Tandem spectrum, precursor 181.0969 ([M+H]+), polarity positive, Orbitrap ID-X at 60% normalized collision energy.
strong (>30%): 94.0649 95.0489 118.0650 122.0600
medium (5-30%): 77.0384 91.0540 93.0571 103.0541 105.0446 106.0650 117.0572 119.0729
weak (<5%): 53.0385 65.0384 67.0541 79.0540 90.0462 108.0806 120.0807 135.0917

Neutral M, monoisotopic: 180.0899
Formula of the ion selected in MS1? C9H13N2O2+
Assign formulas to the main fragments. 118.0650 C8H8N+; 94.0649 C6H8N+; 91.0540 C7H7+
m/z 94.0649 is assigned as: C6H8N+
Fragment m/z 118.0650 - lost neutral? CH5NO2
Which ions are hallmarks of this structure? 120.0807 = phenylalanine immonium; 91.0540 = benzyl/tropylium; 77.0384 = phenyl
Best-fit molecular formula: C9H12N2O2
Count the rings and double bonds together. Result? 5
Into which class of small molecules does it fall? Amino acids, peptides, and analogues
Origin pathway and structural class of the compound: Amino acids and Peptides > Small peptides > Aminoacids
Substructure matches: carboxylic acid, primary amine, aniline nitrogen, benzene ring
Inferred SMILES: Nc1ccc(CC(N)C(=O)O)cc1
Putative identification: 4-Amino-L-Phenylalanine
Which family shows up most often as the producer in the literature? Streptomycetaceae
